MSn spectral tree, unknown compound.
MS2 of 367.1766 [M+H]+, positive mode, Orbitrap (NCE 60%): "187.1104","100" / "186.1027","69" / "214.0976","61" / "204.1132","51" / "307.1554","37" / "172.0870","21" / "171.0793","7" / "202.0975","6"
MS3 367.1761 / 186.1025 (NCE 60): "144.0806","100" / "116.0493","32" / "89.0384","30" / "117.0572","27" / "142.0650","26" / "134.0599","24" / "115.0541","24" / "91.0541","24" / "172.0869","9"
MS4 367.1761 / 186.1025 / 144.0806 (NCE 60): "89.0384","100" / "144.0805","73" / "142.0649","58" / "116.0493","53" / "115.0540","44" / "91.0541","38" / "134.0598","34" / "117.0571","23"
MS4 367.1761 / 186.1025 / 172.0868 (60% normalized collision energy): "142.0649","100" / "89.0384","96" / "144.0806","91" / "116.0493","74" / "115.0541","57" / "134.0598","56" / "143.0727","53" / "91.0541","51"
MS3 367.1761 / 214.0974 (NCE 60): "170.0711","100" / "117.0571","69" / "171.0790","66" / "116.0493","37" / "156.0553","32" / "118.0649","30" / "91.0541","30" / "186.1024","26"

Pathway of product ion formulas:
C20H23N4O3+, minus C9H11NO3 gives C11H12N3+, minus CH2N2 gives C10H10N+
C20H23N4O3+, minus C9H11NO3 gives C11H12N3+, minus CH2 gives C10H10N3+
C20H23N4O3+, minus C8H11NO2 gives C12H12N3O+
formula: C20H22N4O3
smiles: COc1ccc(OC)c(NC(=O)c2c3c(nc4c2c(C)nn4C)CCC3)c1
